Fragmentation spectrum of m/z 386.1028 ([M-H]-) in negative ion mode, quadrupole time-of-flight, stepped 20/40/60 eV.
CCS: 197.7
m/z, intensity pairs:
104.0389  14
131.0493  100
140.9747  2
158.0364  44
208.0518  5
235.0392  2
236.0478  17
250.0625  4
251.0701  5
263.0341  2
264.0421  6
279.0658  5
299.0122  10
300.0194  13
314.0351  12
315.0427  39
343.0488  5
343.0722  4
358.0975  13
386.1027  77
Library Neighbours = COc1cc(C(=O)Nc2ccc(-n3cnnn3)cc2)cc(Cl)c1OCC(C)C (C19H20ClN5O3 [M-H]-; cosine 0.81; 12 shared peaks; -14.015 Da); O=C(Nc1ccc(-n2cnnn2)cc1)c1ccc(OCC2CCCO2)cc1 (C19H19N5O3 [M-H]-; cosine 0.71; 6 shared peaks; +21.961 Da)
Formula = C18H18ClN5O3
Precursor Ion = C18H17ClN5O3-
Fragments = 343.0488 C15H10ClN5O3-, 131.0493 C9H7O-
Smiles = COc1cc(C(=O)Nc2cccc(-n3cnnn3)c2)cc(Cl)c1OC(C)C
